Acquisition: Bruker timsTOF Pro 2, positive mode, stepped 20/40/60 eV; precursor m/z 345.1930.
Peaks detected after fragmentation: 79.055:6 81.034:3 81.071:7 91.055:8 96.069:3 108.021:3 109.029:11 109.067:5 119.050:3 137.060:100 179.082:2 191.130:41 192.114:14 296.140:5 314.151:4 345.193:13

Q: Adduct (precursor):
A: [M+H]+
Q: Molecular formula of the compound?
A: C18H24N4O3
Q: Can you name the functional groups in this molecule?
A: amide; lactam; furan; pyrazole
Q: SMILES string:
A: c1(C2C(NC(=O)c3ccoc3CCC)CCC(=O)N2C)ccnn1C
